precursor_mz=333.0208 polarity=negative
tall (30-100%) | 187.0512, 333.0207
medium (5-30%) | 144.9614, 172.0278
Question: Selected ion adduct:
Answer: [M-H]-
Question: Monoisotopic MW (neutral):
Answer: 334.0276
Question: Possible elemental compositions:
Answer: C11H9ClF2N4O4 (+0.1 ppm), C16H12Cl2N2O2 (+1.5 ppm), C13H16FO3PS2 (+5.5 ppm), C18H8FN2O2P (-8.0 ppm), C10H10F4O8 (-9.3 ppm); 121 CHNOPSFCl formulas within 10 ppm
Question: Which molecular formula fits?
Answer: C16H12Cl2N2O2
Question: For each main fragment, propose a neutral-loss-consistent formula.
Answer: 187.0512 C10H7N2O2-; 172.0278 C9H4N2O2-; 144.9614 C6H3Cl2-
Question: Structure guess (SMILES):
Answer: CN1Cc2ccc(NC(=O)c3ccc(Cl)cc3Cl)cc2C1=O
Question: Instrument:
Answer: Bruker timsTOF Pro 2
Question: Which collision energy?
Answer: stepped 20/40/60 eV
Question: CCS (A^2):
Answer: 179.8
